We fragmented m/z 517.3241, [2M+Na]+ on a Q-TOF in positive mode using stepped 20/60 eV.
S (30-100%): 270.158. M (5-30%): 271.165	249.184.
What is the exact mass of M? 247.1685
Give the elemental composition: C14H21N3O
